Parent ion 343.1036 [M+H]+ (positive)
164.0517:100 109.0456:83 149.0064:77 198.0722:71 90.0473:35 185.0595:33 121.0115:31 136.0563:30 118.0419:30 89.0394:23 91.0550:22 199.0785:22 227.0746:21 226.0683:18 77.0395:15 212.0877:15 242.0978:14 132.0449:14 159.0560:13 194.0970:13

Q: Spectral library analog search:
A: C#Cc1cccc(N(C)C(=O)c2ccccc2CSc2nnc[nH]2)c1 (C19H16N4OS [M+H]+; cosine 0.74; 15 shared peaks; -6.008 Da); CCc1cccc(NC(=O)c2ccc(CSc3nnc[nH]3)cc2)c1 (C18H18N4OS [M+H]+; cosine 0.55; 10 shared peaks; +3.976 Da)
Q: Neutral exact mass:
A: 342.0951
Q: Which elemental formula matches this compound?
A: C17H15FN4OS
Q: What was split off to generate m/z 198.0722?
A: C4H7N3OS
Q: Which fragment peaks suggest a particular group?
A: 109.0456 = fluorobenzyl
Q: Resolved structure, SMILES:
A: Cc1cc(NC(=O)c2ccccc2CSc2nnc[nH]2)ccc1F
Q: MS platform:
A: Bruker timsTOF Pro 2
Q: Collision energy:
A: 60 eV
Q: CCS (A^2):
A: 184.0
